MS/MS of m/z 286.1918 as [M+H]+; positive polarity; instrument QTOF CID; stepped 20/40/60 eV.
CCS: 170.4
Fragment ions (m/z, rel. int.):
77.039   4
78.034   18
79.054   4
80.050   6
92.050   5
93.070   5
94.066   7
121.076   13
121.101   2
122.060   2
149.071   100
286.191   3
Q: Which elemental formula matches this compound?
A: C17H23N3O
Q: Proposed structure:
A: CN(C)c1ncccc1C(=O)N1CC2(CCC2)C1C1CC1
